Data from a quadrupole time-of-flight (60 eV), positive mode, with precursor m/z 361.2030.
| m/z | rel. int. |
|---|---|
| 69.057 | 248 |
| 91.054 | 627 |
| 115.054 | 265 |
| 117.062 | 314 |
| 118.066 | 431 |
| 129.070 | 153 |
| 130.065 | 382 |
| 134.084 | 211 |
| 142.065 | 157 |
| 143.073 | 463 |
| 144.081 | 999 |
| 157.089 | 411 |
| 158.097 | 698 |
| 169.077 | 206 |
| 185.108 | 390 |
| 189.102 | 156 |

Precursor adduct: [M+H]+
What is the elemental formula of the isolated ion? C22H25N4O+
Peak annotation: 185.108 C12H13N2+, 158.097 C11H12N+, 157.089 C11H11N+, 144.081 C10H10N+, 143.073 C10H9N+, 130.065 C9H8N+, 118.066 C8H8N+, 91.054 C7H7+
Fragment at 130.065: C9H8N+
Which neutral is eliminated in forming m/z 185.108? C10H12N2O
Neutral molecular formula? C22H24N4O
Total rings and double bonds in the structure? 13
Enter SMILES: Cc1cccc(-n2cc(CNc3ccc4c(c3)CCCC(=O)N4)c(C)n2)c1
Proper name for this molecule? 7-({[3-methyl-1-(3-methylphenyl)-1H-pyrazol-4-yl]methyl}amino)-2,3,4,5-tetrahydro-1H-1-benzazepin-2-one
